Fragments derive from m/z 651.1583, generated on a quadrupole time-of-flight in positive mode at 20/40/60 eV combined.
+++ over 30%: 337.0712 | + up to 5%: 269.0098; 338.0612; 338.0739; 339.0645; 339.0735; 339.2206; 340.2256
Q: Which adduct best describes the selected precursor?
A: [2M+Na]+
Q: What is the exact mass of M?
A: 314.0837
Q: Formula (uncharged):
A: C15H14N4O2S
Q: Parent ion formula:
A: C30H28N8NaO4S2+
Q: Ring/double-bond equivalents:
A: 11
